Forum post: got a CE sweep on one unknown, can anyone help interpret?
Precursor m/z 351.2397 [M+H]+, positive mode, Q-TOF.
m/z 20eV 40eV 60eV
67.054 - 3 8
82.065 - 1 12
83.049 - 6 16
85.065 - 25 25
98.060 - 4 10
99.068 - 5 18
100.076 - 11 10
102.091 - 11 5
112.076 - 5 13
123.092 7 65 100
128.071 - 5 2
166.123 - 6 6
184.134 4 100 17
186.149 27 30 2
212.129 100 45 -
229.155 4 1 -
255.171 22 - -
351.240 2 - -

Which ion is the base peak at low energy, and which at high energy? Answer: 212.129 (C11H18NO3+) and 123.092 (C7H11N2+), respectively.
- Determine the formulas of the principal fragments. 255.171 C13H23N2O3+; 212.129 C11H18NO3+; 186.149 C10H20NO2+; 184.134 C10H18NO2+; 123.092 C7H11N2+; 112.076 C6H10NO+; 102.091 C5H12NO+; 100.076 C5H10NO+
- what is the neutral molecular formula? C18H30N4O3
- Structure, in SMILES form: O1CCCC1CN(CC1CCCO1)C(=O)NC(C)c1cnn(C)c1C
- What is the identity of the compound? 1-[1-(1,5-dimethyl-1H-pyrazol-4-yl)ethyl]-3,3-bis[(oxolan-2-yl)methyl]urea
